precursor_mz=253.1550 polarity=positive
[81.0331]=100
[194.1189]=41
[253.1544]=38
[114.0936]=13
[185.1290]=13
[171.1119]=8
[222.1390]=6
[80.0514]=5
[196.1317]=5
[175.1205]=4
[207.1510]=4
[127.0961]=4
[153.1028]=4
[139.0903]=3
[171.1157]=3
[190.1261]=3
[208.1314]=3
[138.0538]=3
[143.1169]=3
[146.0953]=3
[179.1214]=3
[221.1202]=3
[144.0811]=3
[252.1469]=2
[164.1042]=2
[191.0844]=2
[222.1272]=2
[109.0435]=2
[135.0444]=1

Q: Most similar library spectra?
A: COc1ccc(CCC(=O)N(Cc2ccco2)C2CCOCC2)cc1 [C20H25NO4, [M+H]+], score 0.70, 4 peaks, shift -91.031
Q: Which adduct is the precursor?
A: [M+H]+
Q: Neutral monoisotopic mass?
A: 252.1474
Q: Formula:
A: C13H20N2O3
Q: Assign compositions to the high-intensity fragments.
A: 194.1189 C11H16NO2+; 185.1290 C9H17N2O2+; 171.1119 C8H15N2O2+; 114.0936 C6H12NO+; 81.0331 C5H5O+
Q: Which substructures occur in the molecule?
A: amide, methoxy, tertiary amine, pyrrolidine, furan
Q: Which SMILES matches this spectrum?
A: CNC(=O)C1(COC)CCCN1Cc1ccco1
Q: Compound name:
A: 1-[(furan-2-yl)methyl]-2-(methoxymethyl)-N-methylpyrrolidine-2-carboxamide
Q: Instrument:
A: Bruker timsTOF Pro 2
Q: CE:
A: 20 eV
Q: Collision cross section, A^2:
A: 154.2
